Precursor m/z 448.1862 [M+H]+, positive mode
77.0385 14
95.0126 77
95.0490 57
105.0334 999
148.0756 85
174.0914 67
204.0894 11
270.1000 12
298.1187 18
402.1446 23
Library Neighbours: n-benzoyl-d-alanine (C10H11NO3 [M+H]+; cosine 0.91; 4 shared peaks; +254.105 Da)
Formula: C25H25N3O5
Precursor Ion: C25H26N3O5+
Fragments: 174.0914 C11H12NO+; 148.0756 C9H10NO+; 105.0334 C7H5O+; 95.0126 C5H3O2+
Groups: ester, amide, aniline nitrogen, benzene ring, piperazine, furan
Smiles: CCOC(=O)c1ccc(N2CCN(C(=O)c3ccccc3)CC2)c(NC(=O)c2ccco2)c1
Instrument: Orbitrap ID-X
Collision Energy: NCE 45%
